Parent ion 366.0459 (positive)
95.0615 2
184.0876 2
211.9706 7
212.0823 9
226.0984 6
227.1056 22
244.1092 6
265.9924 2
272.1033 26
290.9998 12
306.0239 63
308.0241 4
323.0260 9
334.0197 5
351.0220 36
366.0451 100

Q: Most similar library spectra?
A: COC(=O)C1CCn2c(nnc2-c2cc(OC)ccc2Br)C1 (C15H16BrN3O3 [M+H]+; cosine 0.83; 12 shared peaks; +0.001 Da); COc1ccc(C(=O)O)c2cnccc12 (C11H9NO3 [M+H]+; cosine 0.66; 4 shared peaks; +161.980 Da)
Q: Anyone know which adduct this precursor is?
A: [M+H]+
Q: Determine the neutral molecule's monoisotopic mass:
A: 365.0375
Q: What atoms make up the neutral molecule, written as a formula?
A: C15H16BrN3O3
Q: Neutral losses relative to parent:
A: CH3 (a methyl radical) to 351.0220
Q: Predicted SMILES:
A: COC(=O)C1CCn2c(nnc2-c2ccc(OC)c(Br)c2)C1
Q: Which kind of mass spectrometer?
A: Bruker timsTOF Pro 2
Q: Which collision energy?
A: 40 eV
Q: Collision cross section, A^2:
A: 177.8
